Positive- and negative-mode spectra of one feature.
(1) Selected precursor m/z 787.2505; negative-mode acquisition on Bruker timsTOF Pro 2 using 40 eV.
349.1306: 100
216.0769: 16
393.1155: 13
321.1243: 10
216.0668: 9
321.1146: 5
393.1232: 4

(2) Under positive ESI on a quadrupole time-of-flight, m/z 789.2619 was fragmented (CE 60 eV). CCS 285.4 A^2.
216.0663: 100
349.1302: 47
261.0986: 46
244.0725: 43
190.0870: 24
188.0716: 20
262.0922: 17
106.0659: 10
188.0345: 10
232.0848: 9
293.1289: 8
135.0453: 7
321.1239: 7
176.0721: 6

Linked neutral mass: 394.1289 from 787.2505 as [2M-H]-; 394.1273 from 789.2619 as [2M+H]+
1. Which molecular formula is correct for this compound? C20H18N4O5
2. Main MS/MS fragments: from the [2M-H]- precursor, 349.1306 C19H17N4O3-; 216.0769 C11H10N3O2-
3. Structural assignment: Cc1c(C(=O)NC(C(=O)O)c2ccccc2)nnn1-c1ccc2c(c1)OCCO2
4. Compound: 2-{[1-(2,3-dihydro-1,4-benzodioxin-6-yl)-5-methyl-1H-1,2,3-triazol-4-yl]formamido}-2-phenylacetic acid
